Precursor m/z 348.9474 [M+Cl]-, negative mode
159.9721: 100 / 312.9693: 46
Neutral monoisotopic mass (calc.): 313.9780
Q: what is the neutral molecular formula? C13H9Cl3N2O
Precursor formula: C13H9Cl4N2O-
Major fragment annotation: 312.9693 C13H8Cl3N2O-, 159.9721 C6H4Cl2N-
MS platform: Orbitrap ID-X
CE: NCE 20
